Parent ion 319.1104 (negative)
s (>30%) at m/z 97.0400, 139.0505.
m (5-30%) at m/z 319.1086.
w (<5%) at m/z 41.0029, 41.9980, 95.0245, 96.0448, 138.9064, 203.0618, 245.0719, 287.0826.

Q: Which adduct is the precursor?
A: [M-H]-
Q: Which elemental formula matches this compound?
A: C16H17FN2O4
Q: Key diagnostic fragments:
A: 41.9980 = cyanate
Q: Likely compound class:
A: Benzene and substituted derivatives / Halobenzenes
Q: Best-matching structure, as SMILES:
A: COC(=O)C1C(c2cccc(F)c2)c2c([nH][nH]c2=O)CC1(C)O
Q: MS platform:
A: Orbitrap ID-X
Q: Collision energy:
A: merged NCE 20/30/60
